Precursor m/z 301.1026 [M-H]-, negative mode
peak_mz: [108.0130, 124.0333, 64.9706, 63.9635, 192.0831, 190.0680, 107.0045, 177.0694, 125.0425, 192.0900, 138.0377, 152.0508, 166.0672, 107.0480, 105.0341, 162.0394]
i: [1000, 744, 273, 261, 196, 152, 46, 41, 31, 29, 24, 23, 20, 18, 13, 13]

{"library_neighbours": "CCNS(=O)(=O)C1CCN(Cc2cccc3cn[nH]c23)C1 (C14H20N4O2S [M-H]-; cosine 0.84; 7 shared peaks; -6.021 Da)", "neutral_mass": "302.1100", "candidate_formulas": "C13H19FN2O3S (-0.5 ppm), C13H16F6O (-2.2 ppm), C15H20ClFO3 (+4.6 ppm); 48 CHNOPSFCl formulas within 10 ppm", "formula": "C13H19FN2O3S", "smiles": "c1(O)cc(F)cc(CN2CCC(S(=O)(=O)NCC)C2)c1", "instrument": "Bruker timsTOF Pro 2", "collision_energy": "40 eV", "ccs": "162.3"}
